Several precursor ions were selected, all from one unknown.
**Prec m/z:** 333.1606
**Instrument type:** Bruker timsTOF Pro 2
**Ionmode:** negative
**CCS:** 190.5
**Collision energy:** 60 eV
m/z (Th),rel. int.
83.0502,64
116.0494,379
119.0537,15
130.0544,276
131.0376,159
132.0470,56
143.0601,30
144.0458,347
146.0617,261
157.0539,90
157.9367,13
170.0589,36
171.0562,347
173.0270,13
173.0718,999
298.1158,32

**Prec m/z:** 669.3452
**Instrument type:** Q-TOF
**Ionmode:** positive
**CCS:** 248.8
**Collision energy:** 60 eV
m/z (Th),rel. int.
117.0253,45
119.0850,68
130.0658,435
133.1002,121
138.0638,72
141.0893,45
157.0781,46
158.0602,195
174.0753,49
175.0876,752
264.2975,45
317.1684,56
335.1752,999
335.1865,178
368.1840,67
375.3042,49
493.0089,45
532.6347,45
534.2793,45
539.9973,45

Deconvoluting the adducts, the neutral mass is 334.1679 from 333.1606 as [M-H]-; 334.1690 from 669.3452 as [2M+H]+.
Neutral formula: C21H22N2O2. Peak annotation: from the [2M+H]+ precursor, 335.1752 C21H23N2O2+, 175.0876 C10H11N2O+, 158.0602 C10H8NO+, 133.1002 C10H13+, 130.0658 C9H8N+. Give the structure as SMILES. CCc1ccc(CCC(=O)NCc2cc(=O)[nH]c3ccccc23)cc1.
